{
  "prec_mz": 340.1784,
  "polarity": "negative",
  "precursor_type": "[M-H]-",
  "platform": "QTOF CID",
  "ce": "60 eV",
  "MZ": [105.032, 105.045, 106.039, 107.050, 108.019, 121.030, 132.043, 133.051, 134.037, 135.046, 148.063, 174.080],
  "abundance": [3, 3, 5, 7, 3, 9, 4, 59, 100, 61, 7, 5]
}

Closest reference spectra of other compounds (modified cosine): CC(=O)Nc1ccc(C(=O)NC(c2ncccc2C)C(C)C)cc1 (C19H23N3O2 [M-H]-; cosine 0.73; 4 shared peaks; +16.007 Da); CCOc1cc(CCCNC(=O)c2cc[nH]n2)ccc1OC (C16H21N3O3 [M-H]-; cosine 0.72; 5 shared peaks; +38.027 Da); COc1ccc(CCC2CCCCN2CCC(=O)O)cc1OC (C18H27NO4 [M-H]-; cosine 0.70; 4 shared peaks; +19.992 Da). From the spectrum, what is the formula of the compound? C18H23N5O2. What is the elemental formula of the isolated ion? C18H22N5O2-. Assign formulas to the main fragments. 135.046 C8H7O2-; 133.051 C6H5N4-; 121.030 C7H5O2-. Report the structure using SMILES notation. CCOc1cc(CCCNc2ccc3nnc(C)n3n2)ccc1OC.
